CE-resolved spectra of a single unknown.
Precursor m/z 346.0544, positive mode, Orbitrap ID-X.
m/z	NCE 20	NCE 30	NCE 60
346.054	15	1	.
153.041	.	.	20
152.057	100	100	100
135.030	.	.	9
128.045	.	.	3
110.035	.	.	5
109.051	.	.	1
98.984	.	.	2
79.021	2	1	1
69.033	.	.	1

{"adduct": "[M+H]+", "fragments": "153.041 C5H5N4O2+; 152.057 C5H6N5O+", "formula": "C10H12N5O7P", "smiles": "C12=NC(N)=NC(=O)C1N=CN2C1OC2COP(=O)(O)OC2C1O"}
